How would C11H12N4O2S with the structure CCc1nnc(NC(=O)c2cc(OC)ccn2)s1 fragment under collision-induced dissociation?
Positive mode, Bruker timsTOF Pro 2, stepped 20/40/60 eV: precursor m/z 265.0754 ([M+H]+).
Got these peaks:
108.0448,100[C6H6NO+] 265.0762,72[C11H13N4O2S+] 93.0213,18 136.0398,15[C7H6NO2+] 78.0347,4[C5H4N+] 110.0605,4[C6H8NO+] 126.0553,4 76.0189,2[C5H2N+]
